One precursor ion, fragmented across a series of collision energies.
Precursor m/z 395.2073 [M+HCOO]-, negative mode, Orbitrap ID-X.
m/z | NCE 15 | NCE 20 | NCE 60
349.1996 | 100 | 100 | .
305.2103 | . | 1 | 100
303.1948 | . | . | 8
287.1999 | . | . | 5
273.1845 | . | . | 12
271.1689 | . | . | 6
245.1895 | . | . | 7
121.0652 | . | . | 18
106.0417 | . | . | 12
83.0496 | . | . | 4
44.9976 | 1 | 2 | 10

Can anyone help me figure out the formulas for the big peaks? 305.2103 C19H29O3-; 273.1845 C18H25O2-; 121.0652 C8H9O-; 106.0417 C7H6O-
Deduce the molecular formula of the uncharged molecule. C20H30O5
Based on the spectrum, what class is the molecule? Naphthofurans
Write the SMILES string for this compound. CC1C2=CC(=O)OC2(O)CC2C1C(O)CC1C(C)(CO)CCCC21C
